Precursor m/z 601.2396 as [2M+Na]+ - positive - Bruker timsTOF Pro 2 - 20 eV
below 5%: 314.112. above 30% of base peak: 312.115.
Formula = C15H19N3OS
Rdbe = 8
